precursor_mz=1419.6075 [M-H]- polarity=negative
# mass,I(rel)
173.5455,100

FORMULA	C65H92N14O18S2
INSTRUMENT	Orbitrap ID-X
COLLISION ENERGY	NCE 20
